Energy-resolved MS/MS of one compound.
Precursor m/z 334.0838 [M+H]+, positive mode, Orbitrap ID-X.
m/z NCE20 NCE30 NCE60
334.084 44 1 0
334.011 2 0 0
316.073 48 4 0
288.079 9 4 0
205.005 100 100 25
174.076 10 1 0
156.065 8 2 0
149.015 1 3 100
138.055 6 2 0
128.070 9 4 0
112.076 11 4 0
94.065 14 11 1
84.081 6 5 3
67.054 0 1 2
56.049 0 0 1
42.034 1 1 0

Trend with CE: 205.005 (C11H6ClO2+) dominant early, 149.015 (C9H6Cl+) dominant late.
What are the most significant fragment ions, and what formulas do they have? 316.073 C17H15ClNO3+, 205.005 C11H6ClO2+, 149.015 C9H6Cl+, 112.076 C6H10NO+, 94.065 C6H8N+
Best-fit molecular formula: C17H16ClNO4
Annotation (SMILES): O=C(O)C1CCCN(C(=O)c2ccc(-c3ccccc3Cl)o2)C1
